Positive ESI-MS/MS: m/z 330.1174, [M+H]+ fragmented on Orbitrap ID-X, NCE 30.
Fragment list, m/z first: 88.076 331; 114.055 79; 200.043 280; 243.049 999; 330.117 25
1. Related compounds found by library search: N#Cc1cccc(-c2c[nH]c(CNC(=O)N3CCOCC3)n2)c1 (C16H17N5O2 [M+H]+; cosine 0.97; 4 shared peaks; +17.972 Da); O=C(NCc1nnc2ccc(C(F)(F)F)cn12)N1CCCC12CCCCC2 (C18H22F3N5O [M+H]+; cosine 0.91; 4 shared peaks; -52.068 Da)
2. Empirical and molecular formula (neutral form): C13H14F3N5O2
3. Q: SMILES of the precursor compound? O=C(NCc1nnc2cc(C(F)(F)F)ccn12)N1CCOCC1
